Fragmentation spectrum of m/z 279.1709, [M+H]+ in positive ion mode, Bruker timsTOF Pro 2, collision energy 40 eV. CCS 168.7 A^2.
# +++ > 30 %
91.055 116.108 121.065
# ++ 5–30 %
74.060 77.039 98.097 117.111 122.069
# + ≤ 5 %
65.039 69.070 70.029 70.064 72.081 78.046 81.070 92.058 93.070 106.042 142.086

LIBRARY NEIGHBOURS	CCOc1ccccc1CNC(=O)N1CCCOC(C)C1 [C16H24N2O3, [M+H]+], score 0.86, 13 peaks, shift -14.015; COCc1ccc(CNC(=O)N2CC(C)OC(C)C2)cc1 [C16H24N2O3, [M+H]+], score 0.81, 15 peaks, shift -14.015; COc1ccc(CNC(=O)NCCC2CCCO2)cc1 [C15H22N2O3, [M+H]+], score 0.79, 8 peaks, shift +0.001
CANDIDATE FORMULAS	C12H23FN2O4 (-2.0 ppm), C15H22N2O3 (+2.1 ppm), C13H24F2N2S (+2.9 ppm), C8H19FN8O2 (+7.6 ppm); 12 CHNOPSFCl formulas within 10 ppm
FORMULA	C15H22N2O3
FRAGMENTS	121.065 C8H9O+, 116.108 C6H14NO+, 91.055 C7H7+
SMILES	CCC1CN(C(=O)NCc2cccc(OC)c2)CCO1
NAME	2-ethyl-N-[(3-methoxyphenyl)methyl]morpholine-4-carboxamide
